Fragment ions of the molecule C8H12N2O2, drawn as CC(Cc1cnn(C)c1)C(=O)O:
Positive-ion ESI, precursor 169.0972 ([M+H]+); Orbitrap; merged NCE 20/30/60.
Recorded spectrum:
strong (>30%): 95.0601 [C5H7N2+] 169.0971 [C8H13N2O2+]
medium (5-30%): 42.0338 54.0338 68.0494 83.0600 [C4H7N2+] 123.0914 [C7H11N2+]
weak (<5%): 69.0331 [C4H5O+]
